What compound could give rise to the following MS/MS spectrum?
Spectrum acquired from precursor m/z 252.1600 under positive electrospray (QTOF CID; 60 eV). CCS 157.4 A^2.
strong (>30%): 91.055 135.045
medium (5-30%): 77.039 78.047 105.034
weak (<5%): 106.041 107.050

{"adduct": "[M+H]+", "formula": "C14H21NO3", "groups": "methoxy, secondary amine, benzene ring", "smiles": "COc1cccc(CNC2CCCOC2)c1OC"}
